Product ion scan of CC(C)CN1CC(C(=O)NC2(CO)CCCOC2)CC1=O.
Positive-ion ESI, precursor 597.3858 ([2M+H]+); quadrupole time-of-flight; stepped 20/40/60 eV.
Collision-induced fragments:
86.0964=0.12 = C5H12N+
115.0757=0.03 = C6H11O2+
185.1303=0.02 = C9H17N2O2+
187.1293=0.03
196.0958=0.07 = C10H14NO3+
196.1000=0.03
214.1083=0.06 = C10H16NO4+
214.1127=0.03
281.1864=0.03 = C15H25N2O3+
299.1954=1.00 = C15H27N2O4+
